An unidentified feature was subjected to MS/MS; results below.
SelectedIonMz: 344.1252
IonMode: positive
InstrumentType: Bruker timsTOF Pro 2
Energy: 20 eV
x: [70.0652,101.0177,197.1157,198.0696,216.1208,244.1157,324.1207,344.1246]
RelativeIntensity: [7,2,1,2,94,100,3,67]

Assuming [M+H]+, what neutral mass results? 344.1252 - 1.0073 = 343.1179 Da.
Neutral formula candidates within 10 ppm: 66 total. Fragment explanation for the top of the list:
C10H14F5N7O -0.2 ppm, 100%
C8H19F2N9S2 +1.8 ppm, 100%
C11H19F2N3O7 -3.4 ppm, 100%
C15H19F2N3O2S +3.8 ppm, 100%
Fragment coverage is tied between C15H19F2N3O2S and C10H14F5N7O; the assignment is C15H19F2N3O2S (+3.8 ppm, RDBE 7).
My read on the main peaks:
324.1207 C15H19FN3O2S+, loss of hydrogen fluoride (FH)
70.0652 C4H8N+, loss of C11H12F2N2O2S; pyrrolinium (proline/pyrrolidine immonium)
Fragment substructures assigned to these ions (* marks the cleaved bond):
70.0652 *C1CCCN1*
Confirmed: O=C(Nc1nccs1)C1CCCN1C(=O)C1CCC(F)(F)CC1 (C15H19F2N3O2S).
